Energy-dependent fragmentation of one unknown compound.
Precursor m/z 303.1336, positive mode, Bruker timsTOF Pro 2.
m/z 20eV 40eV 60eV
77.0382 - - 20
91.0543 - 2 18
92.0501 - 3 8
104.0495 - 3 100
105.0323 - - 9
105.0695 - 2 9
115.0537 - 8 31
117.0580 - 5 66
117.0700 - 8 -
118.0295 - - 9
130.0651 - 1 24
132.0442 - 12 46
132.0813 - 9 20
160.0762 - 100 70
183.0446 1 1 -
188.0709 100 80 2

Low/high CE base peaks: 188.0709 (C11H10NO2+) / 104.0495 (C7H6N+).
Question: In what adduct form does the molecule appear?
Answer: [M+H]+
Question: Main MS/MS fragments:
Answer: 188.0709 C11H10NO2+, 160.0762 C10H10NO+, 132.0813 C9H10N+, 132.0442 C8H6NO+, 130.0651 C9H8N+, 117.0580 C8H7N+, 115.0537 C9H7+, 104.0495 C7H6N+
Question: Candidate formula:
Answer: C16H18N2O4
Question: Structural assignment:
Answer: O=C(COC(=O)c1cccc(N2CCCC2=O)c1)NC1CC1
